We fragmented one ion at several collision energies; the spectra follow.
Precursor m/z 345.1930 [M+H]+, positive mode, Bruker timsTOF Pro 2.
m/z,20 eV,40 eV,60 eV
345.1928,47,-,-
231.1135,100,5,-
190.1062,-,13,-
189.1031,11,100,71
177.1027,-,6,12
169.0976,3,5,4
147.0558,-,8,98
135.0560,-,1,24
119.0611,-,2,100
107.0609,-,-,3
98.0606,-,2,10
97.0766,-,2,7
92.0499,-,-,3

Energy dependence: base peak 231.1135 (C13H15N2O2+) at low CE -> 119.0611 (C7H7N2+) at high CE.
fragments	231.1135 C13H15N2O2+; 189.1031 C11H13N2O+; 177.1027 C10H13N2O+; 147.0558 C8H7N2O+; 135.0560 C7H7N2O+; 119.0611 C7H7N2+
formula	C18H24N4O3
smiles	CCCn1c(=O)n(CCC(=O)N2CCNC(=O)CC2)c2ccccc21
